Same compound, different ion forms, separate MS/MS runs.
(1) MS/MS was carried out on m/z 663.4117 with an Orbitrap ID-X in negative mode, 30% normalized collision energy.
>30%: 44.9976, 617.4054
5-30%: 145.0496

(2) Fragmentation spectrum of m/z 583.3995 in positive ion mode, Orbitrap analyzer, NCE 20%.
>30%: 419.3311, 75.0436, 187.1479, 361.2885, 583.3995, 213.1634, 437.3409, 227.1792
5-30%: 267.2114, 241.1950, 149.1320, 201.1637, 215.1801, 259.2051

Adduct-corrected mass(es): 618.4135 from 663.4117 as [M+HCOO]-; 618.4134 from 583.3995 as [M+H-2H2O]+.
{"formula": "C36H58O8", "fragments": "from the [M+H-2H2O]+ precursor, 419.3311 C30H43O+; 361.2885 C27H37+; 213.1634 C16H21+; 187.1479 C14H19+; 75.0436 C3H7O2+", "np_class": "Terpenoids; Triterpenoids; Oleanane triterpenoids", "smiles": "CC1OC(OC2CCC3(C)C(CCC4(C)C3C=CC35OCC6(CCC(C)(C)CC63)C(O)CC45C)C2(C)CO)C(O)C(O)C1O"}
